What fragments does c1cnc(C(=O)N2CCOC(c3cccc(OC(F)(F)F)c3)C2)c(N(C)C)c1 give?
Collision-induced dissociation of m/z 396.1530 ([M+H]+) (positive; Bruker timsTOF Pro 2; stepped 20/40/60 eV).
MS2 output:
78.0343; 6 C5H4N+ / 93.0452; 6 C5H5N2+ / 94.0656; 6 / 105.0460; 2 / 106.0529; 4 C6H6N2+
121.0766; 100 C7H9N2+ / 149.0714; 78 C8H9N2O+ / 396.1538; 47 C19H21F3N3O3+
